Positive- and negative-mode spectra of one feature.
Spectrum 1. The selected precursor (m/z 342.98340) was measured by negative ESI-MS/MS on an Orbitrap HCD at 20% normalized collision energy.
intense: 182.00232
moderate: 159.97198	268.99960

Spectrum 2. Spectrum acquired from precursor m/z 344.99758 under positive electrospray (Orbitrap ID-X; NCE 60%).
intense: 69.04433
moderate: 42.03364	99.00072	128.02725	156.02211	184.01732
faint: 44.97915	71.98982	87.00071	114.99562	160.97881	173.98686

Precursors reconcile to 343.9907 from 342.98340 as [M-H]-, 343.9903 from 344.99758 as [M+H]+.
- Suggest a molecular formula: C12H10Cl2N4O2S
- Assign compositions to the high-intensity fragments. from the [M-H]- precursor, 182.00232 C6H4N3O2S-, 159.97198 C6H4Cl2N-
- Enter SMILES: Cc1n[nH]c(SCC(=O)Nc2c(Cl)cccc2Cl)nc1=O
